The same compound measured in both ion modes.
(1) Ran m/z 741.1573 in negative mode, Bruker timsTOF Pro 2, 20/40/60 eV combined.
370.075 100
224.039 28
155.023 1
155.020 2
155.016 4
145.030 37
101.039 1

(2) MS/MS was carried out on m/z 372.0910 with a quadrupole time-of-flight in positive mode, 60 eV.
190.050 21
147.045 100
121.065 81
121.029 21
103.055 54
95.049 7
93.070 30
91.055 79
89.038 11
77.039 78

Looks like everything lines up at 371.0823 from 741.1573 as [2M-H]-, 371.0837 from 372.0910 as [M+H]+ neutral.
Based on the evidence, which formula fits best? C19H17NO5S
Top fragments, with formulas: from the [2M-H]- precursor, 370.075 C19H16NO5S-; 224.039 C10H10NO3S-; 155.016 C7H7O2S-; 145.030 C9H5O2-
What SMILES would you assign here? c1c(C(=O)NC(C)c2ccc(S(C)(=O)=O)cc2)oc2ccccc2c1=O
Compound: N-[1-(4-methanesulfonylphenyl)ethyl]-4-oxo-4H-chromene-2-carboxamide
